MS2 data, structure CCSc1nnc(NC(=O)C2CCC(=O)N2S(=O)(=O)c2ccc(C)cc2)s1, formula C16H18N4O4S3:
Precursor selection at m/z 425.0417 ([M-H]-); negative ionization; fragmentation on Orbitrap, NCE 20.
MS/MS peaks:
MZ 155.0165 h 0.051 / MZ 160.0003 h 0.022 / MZ 179.0027 h 0.022 / MZ 180.0099 h 0.026 / MZ 241.0212 h 0.090 / MZ 278.0597 h 0.059 / MZ 303.0560 h 0.021 / MZ 306.0544 h 0.277 / MZ 335.0273 h 0.149 / MZ 397.0464 h 0.122 / MZ 425.0409 h 1.000
